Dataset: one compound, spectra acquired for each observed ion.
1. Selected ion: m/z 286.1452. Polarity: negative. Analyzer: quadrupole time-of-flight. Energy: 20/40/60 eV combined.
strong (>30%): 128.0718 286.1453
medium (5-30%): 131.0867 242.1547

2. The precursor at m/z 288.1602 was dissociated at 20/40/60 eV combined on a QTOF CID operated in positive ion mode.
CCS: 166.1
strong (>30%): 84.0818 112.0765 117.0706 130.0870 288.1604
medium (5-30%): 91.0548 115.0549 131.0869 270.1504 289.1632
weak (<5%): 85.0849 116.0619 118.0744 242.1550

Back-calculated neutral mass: 287.1525 from 286.1452 as [M-H]-; 287.1529 from 288.1602 as [M+H]+.
Q: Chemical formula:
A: C17H21NO3
Q: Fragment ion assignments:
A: from the [M-H]- precursor, 242.1547 C16H20NO-, 131.0867 C10H11-, 128.0718 C6H10NO2-
Q: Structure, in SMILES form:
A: C(=CCCC(=O)N1CCCC(C(=O)O)C1)c1ccccc1
